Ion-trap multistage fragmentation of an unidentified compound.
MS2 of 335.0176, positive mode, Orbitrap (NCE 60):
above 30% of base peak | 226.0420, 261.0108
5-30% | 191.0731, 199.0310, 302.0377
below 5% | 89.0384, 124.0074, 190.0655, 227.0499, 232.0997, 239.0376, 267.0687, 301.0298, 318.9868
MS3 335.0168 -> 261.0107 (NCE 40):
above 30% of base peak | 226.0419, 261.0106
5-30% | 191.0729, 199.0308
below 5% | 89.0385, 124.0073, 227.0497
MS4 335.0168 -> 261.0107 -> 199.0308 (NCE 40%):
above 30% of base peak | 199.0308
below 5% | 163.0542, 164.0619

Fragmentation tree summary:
C16H13Cl2N2S+ -(C2H4NS)-> C14H9Cl2N+
Precursor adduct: [M+H]+
From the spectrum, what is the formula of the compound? C16H12Cl2N2S
Structural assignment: CN1C(=S)CN=C(c2ccccc2Cl)c2cc(Cl)ccc21
